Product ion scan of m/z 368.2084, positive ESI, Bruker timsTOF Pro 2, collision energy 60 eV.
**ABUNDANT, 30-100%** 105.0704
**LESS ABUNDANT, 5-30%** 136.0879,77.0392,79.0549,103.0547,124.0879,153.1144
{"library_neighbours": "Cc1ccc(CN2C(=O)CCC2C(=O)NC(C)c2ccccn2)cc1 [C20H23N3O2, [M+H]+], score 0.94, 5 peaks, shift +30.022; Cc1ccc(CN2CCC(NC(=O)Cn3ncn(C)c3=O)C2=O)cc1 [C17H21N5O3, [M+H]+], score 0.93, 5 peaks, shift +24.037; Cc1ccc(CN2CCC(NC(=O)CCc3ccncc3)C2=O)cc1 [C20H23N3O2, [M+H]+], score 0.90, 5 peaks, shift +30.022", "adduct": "[M+H]+", "formula": "C20H25N5O2", "fragments": "153.1144 C7H13N4+; 136.0879 C7H10N3+; 124.0879 C6H10N3+; 105.0704 C8H9+; 103.0547 C8H7+; 79.0549 C6H7+; 77.0392 C6H5+", "smiles": "Cc1ccc(CN2C(=O)CCC2C(=O)NCc2nnc3n2CCCC3)cc1"}
